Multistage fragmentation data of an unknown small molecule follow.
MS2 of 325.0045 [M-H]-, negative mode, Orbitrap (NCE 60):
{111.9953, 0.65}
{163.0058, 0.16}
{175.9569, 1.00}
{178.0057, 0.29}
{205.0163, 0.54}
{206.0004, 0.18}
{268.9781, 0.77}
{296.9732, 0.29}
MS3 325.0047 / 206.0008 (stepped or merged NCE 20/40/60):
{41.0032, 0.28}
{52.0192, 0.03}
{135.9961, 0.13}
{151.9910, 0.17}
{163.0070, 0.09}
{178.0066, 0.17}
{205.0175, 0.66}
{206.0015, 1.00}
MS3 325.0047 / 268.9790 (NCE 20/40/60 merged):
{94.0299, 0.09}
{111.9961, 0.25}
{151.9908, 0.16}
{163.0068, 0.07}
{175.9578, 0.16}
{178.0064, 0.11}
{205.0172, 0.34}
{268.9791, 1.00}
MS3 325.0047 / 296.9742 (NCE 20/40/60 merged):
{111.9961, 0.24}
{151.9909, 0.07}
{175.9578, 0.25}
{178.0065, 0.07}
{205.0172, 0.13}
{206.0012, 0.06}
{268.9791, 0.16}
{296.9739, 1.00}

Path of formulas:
C13H10ClN2O4S-, minus C3H4O gives C10H6ClN2O3S-
C13H10ClN2O4S-, minus C2H4 gives C11H6ClN2O4S-
- Elemental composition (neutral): C13H11ClN2O4S
- Best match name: 6-chloro-N-(2,3-dihydro-1,4-benzodioxin-6-yl)-3-pyridinesulfonamide
- Write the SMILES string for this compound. c1cc(NS(=O)(=O)c2ccc(Cl)nc2)cc2c1OCCO2
